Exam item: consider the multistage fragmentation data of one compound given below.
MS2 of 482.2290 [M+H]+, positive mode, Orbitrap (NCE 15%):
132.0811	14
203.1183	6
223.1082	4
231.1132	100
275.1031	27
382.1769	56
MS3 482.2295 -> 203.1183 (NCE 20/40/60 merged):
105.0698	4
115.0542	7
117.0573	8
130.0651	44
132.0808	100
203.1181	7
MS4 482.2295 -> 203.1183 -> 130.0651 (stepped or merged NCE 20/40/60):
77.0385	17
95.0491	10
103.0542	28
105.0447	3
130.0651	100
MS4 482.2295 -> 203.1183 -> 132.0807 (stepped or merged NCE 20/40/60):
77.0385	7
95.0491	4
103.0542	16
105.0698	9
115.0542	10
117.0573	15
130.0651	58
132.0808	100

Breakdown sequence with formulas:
C26H32N3O6+ -(C14H17NO5)-> C12H15N2O+ -(C3H7NO)-> C9H8N+
C26H32N3O6+ -(C14H17NO5)-> C12H15N2O+ -(C3H5NO)-> C9H10N+
Top-ranked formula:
C26H31N3O6
Which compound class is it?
Organic acids and derivatives > Carboxylic acids and derivatives > Amino acids, peptides, and analogues
Any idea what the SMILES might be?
C1COc2ccc(NC(=O)C(C)NC(=O)C3Cc4ccccc4CN3C(=O)OC(C)(C)C)cc2O1
